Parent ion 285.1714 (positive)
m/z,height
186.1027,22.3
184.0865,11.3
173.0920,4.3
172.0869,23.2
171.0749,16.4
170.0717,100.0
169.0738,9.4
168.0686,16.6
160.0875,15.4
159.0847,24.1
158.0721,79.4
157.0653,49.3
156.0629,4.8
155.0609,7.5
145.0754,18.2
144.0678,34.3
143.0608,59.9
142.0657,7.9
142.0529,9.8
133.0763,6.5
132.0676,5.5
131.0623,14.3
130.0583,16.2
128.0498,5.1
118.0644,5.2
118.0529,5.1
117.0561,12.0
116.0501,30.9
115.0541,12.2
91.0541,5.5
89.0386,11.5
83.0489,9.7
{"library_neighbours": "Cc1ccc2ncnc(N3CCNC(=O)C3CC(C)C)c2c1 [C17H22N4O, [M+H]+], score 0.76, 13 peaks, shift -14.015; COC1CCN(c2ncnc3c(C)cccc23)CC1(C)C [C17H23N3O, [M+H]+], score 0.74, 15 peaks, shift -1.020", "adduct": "[M+H]+", "formula": "C16H20N4O", "fragments": "172.0869 C10H10N3+, 170.0717 C10H8N3+, 158.0721 C9H8N3+, 144.0678 C9H8N2+, 143.0608 C9H7N2+", "name": "4-(5-methylquinazolin-4-yl)-3-propylpiperazin-2-one", "smiles": "CCCC1C(=O)NCCN1c1ncnc2cccc(C)c12", "instrument": "Bruker timsTOF Pro 2", "collision_energy": "60 eV", "ccs": "163.8"}
